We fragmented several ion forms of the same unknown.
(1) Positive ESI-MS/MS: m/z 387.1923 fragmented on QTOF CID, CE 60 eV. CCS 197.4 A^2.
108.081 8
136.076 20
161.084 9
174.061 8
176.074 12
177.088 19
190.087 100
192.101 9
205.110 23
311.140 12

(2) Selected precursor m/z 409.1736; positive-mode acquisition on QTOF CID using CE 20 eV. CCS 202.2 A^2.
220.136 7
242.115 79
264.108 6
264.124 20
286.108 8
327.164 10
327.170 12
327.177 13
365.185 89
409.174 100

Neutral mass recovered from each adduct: 386.1850 from 387.1923 as [M+H]+, 386.1844 from 409.1736 as [M+Na]+.
1. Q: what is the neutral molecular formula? C21H26N2O5
2. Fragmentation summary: from the [M+H]+ precursor, 311.140 C18H19N2O3+, 205.110 C12H15NO2+, 190.087 C11H12NO2+, 161.084 C10H11NO+, 136.076 C8H10NO+
3. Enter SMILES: COc1cc2c(cc1OC)C(CC(=O)O)N(Cc1noc3c1CCCC3)CC2
